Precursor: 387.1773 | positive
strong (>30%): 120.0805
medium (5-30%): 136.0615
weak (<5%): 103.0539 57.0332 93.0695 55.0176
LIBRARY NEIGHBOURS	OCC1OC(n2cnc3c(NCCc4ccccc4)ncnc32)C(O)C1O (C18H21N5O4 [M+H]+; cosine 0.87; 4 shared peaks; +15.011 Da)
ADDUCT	[M+H]+
NEUTRAL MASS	386.1703
CANDIDATE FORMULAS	C18H22N6O4 (-0.6 ppm), C26H26OS (-1.1 ppm), C17H32ClFO4S (+1.6 ppm), C15H31FN2O4S2 (-2.3 ppm); 51 CHNOPSFCl formulas within 5 ppm
FORMULA	C18H22N6O4
FRAGMENTS	136.0615 C5H6N5+; 120.0805 C8H10N+
DIAGNOSTIC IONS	136.0615 = protonated adenine
SMILES	Nc1ccc(CCNc2ncnc3c2ncn3C2OC(CO)C(O)C2O)cc1
NAME	APNEA
INSTRUMENT	Orbitrap ID-X
COLLISION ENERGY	NCE 60
